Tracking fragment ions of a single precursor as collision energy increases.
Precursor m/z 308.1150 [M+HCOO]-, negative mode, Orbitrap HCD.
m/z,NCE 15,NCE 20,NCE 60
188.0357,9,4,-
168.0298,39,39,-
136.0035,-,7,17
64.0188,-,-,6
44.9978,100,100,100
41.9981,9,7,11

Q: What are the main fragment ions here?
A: 168.0298 C7H6NO4-; 136.0035 C6H2NO3-; 44.9978 CHO2-; 41.9981 CNO-
Q: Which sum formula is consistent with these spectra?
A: C11H18FNO5
Q: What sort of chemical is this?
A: Gamma-keto acids and derivatives
Q: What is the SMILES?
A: COC(=O)CC(NC(=O)OC(C)(C)C)C(=O)CF
Q: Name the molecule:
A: Boc-D-FMK
